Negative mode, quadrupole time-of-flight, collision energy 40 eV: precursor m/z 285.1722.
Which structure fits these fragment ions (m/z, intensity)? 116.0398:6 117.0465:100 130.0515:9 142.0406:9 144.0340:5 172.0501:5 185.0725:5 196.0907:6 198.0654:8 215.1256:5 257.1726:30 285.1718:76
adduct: [M-H]-
fragments: 198.0654 C11H8N3O-, 185.0725 C11H9N2O-, 142.0406 C8H4N3-, 117.0465 C7H5N2-, 116.0398 C7H4N2-
formula: C16H22N4O
smiles: CCCN1CCCN(C(=O)c2nc3ccccc3[nH]2)CC1
